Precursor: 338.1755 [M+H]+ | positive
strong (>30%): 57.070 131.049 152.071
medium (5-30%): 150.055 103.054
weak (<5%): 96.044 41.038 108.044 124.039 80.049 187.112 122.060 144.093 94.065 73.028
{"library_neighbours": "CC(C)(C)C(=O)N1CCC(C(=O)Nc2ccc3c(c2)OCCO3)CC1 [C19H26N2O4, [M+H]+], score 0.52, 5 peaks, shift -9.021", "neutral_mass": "337.1678", "formula": "C21H23NO3", "class": "Phenylpropanoids and polyketides > Cinnamic acids and derivatives > Cinnamic acid amides", "groups": "amide, benzene ring", "smiles": "CC(C)(C)c1ccc(C=CC(=O)Nc2ccc3c(c2)OCCO3)cc1", "name": "3-(4-tert-butylphenyl)-N-(2,3-dihydro-1,4-benzodioxin-6-yl)prop-2-enamide", "instrument": "Orbitrap ID-X", "collision_energy": "60% (normalized)"}
